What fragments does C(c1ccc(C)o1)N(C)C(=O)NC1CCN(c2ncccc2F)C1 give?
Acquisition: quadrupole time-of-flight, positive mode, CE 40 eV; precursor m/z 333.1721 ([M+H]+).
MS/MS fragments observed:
dominant, >30% at m/z 95.0498; 165.0828; 208.0887.
intermediate, 5-30% at m/z 125.0517; 182.1096.
minor, <5% at m/z 123.0359; 163.0675; 180.0936.
CCS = 176.4
